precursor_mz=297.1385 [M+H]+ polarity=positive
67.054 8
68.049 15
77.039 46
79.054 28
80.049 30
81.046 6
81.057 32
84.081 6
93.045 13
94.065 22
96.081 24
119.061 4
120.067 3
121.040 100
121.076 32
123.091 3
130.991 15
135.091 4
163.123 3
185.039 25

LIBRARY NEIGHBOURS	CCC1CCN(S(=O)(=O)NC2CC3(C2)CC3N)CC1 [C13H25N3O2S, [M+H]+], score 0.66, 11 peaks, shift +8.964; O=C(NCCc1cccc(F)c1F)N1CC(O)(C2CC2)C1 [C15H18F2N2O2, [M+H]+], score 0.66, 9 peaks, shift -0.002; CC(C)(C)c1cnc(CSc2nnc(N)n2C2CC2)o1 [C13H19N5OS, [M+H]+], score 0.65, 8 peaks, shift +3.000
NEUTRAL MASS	296.1307
CANDIDATE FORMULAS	C13H17F5N2 (+0.1 ppm), C13H20N4O2S (+1.8 ppm), C12H22ClFN2O3 (+3.1 ppm), C12H24O6S (+6.3 ppm), C9H20N4O7 (-6.7 ppm); 27 CHNOPSFCl formulas within 10 ppm
FORMULA	C13H20N4O2S
SMILES	NC1CC12CC(NS(=O)(=O)c1cnn(C3CCC3)c1)C2
INSTRUMENT	Bruker timsTOF Pro 2
COLLISION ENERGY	40 eV
CCS	174.3
